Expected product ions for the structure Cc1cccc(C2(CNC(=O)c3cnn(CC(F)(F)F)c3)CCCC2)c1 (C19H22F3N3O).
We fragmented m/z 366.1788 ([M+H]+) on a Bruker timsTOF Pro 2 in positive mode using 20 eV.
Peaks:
mz = { 366.1791, 194.0540, 177.0277, 105.0704, 173.1334, 274.1167, 81.0707 };
relInt = { 999, 690, 290, 268, 128, 37, 25 };
assignment = ["C19H23F3N3O+", "C6H7F3N3O+", "C6H4F3N2O+", "C8H9+", "", "C12H15F3N3O+", "C6H9+"]
